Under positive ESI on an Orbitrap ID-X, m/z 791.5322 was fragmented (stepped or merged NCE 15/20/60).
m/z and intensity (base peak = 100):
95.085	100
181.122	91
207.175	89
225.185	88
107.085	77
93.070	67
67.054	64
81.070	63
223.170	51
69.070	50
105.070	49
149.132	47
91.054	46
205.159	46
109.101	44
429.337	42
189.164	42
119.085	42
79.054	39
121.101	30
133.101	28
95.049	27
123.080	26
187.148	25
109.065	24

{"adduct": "[M+H]+", "formula": "C45H74O11", "name": "Oligomycin A", "smiles": "CCC1C=CC=CCC(C)C(O)C(C)(O)C(=O)C(C)C(O)C(C)C(=O)C(C)C(O)C(C)C=CC(=O)OC2C(C)C(CC1)OC1(CCC(C)C(CC(C)O)O1)C2C"}
